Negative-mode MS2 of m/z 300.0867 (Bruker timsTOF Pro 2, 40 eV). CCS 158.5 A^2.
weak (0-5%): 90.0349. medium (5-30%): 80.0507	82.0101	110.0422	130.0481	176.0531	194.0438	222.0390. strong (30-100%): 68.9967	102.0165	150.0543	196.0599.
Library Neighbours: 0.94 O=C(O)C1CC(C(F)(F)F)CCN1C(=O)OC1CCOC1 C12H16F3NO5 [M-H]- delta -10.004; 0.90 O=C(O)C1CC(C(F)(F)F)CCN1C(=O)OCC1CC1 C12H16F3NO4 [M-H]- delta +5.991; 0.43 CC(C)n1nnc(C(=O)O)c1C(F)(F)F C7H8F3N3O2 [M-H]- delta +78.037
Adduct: [M-H]-
Candidate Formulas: C11H16ClN5O3 (-0.6 ppm), C11H15F4NO4 (+0.8 ppm), C9H12FN7O4 (+1.6 ppm), C16H15NO5 (-3.5 ppm), C10H13F2N7S (+6.2 ppm); 44 CHNOPSFCl formulas within 10 ppm
Formula: C11H15F4NO4
Fragments: 196.0599 C7H9F3NO2-; 150.0543 C6H7F3N-; 102.0165 C4H2F2N-; 80.0507 C5H6N-; 68.9967 CF3-
Smiles: O=C(O)C1CC(C(F)(F)F)CCN1C(=O)OCCCF
